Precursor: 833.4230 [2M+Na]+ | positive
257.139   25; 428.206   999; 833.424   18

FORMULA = C23H27N5O2
FRAGMENTS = 428.206 C23H27N5NaO2+
GROUPS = amide, benzene ring, indole, piperidine
SMILES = Cc1cc(C)c2cc(C(=O)N3CCCC(n4ncc(N5CCC5)cc4=O)C3)[nH]c2c1
NAME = 5-(azetidin-1-yl)-2-[1-(4,6-dimethyl-1H-indole-2-carbonyl)piperidin-3-yl]-2,3-dihydropyridazin-3-one
INSTRUMENT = Bruker timsTOF Pro 2
COLLISION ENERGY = 20/40/60 eV combined
CCS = 290.1
